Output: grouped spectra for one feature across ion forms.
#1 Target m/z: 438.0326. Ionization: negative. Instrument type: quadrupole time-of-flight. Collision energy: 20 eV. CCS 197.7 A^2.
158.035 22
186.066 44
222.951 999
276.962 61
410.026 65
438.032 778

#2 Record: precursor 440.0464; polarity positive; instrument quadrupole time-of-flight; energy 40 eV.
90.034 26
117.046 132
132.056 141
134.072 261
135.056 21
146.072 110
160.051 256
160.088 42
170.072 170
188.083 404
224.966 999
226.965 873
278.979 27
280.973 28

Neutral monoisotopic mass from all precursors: 439.0399 from 438.0326 as [M-H]-; 439.0391 from 440.0464 as [M+H]+.
Q: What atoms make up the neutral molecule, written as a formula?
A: C18H14BrN7O2
Q: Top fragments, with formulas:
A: from the [M+H]+ precursor, 224.966 C8H6BrN2O+, 188.083 C10H10N3O+, 170.072 C10H8N3+, 117.046 C7H5N2+
Q: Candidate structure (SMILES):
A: O=C(CCn1cnc2ccc(Br)cc2c1=O)Nc1cccc(-n2cnnn2)c1
